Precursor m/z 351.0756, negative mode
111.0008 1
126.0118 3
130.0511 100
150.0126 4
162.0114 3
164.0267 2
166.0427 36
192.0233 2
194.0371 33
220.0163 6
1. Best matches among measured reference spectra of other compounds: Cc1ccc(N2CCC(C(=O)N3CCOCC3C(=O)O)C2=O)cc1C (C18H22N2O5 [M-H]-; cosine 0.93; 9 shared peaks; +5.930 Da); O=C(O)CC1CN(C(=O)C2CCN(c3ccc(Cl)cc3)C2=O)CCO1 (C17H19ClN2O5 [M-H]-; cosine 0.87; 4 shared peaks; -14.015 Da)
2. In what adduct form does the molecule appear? [M-H]-
3. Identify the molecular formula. C16H17ClN2O5
4. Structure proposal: O=C(O)C1COCCN1C(=O)C1CCN(c2ccc(Cl)cc2)C1=O
5. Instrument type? Bruker timsTOF Pro 2
6. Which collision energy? 40 eV
7. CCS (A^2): 186.5
